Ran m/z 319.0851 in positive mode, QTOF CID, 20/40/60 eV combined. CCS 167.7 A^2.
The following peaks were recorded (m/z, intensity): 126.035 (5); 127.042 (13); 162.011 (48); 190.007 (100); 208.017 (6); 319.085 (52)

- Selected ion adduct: [M+H]+
- Best-fit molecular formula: C16H15ClN2O3
- Structure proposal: O=C(O)C1CCCN(C(=O)c2cc(Cl)cc3cccnc23)C1
